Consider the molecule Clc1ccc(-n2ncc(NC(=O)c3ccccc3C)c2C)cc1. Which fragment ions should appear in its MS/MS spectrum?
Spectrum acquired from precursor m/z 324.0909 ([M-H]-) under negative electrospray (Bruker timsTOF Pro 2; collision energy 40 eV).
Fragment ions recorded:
(133.0674) 11; (134.0630) 23; (135.9958) 20; (205.0174) 100 C10H6ClN2O-; (297.0781) 13
